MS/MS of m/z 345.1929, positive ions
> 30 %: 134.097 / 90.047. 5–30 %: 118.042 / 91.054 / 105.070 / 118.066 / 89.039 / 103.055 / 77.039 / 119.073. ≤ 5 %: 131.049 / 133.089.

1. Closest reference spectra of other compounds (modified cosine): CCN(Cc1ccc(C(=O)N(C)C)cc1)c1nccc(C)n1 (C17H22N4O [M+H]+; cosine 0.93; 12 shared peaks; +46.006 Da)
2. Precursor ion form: [M+H]+
3. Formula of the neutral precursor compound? C18H24N4O3
4. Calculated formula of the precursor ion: C18H25N4O3+
5. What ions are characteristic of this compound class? 91.054 = benzyl/tropylium, 77.039 = phenyl
6. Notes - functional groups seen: amide; methoxy; benzene ring; pyrimidine
7. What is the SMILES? CCN(Cc1ccc(C(=O)N(C)C)cc1)c1nc(OC)cc(OC)n1
8. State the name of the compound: 4-{[(4,6-dimethoxypyrimidin-2-yl)(ethyl)amino]methyl}-N,N-dimethylbenzamide
9. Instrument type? Bruker timsTOF Pro 2
10. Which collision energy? 60 eV
11. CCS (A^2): 182.7
